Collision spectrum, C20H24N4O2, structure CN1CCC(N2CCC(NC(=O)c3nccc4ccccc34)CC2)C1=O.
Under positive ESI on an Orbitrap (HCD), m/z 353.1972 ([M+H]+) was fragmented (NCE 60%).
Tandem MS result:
intense: 44.050,58.065,99.092,110.096,127.087. moderate: 55.054,56.050,68.049,70.065,82.065,83.073,98.060,112.112,122.096,146.060,153.102,155.060,174.055,181.134,225.102.
